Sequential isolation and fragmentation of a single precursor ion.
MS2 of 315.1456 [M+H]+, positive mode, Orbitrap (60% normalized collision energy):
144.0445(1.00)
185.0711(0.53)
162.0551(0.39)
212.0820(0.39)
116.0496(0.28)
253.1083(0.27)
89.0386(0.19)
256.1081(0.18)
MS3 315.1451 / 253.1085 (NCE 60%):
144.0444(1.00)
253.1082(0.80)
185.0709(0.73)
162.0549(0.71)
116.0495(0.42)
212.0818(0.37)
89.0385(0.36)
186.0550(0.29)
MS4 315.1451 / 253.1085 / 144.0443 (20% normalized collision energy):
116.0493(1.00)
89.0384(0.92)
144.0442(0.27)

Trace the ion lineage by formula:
C16H19N4O3+, minus C2H6O2 gives C14H13N4O+
formula: C16H18N4O3
smiles: Cc1cc(Nc2ccccc2C(=O)O)nc(N2CCOCC2)n1
